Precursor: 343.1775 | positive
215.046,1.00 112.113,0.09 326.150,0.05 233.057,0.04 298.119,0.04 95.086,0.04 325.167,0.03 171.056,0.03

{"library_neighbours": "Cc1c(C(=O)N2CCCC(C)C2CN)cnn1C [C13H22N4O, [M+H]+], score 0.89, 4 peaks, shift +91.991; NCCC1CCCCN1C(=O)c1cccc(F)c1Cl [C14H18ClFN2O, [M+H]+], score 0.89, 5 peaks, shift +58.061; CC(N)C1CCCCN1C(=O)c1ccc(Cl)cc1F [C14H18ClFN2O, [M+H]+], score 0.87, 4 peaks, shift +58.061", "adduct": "[M+H]+", "neutral_mass": "342.1692", "formula": "C18H22N4O3", "smiles": "NCCC1CCCCN1C(=O)c1cc(C(=O)O)n(-c2ccccc2)n1", "instrument": "Bruker timsTOF Pro 2", "collision_energy": "40 eV", "ccs": "189.8"}
